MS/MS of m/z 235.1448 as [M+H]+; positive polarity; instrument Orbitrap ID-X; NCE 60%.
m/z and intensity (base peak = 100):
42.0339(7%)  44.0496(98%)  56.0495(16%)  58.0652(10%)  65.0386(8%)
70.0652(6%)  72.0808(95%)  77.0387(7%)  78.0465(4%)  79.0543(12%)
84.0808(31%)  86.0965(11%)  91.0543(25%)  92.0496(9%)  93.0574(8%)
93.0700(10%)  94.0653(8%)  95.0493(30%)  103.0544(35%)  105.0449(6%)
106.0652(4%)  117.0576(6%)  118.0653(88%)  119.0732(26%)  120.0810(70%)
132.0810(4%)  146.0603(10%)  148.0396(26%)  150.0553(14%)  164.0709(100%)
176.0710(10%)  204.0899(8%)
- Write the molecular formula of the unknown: C13H18N2O2
- What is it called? 4-(4-ETHYLPIPERAZIN-1-YL)BENZOIC ACID
- Annotation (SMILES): CCN1CCN(c2ccc(C(=O)O)cc2)CC1
